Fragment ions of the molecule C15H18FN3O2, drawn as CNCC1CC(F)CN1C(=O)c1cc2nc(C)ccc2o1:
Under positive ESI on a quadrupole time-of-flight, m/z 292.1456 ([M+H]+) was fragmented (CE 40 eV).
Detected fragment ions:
strong (>30%): 191.082 264.151 177.103 292.147 122.060 169.078 163.087 244.145 134.060
medium (5-30%): 102.072 162.055 171.093 143.098 94.066 161.071 162.079
CCS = 163.7
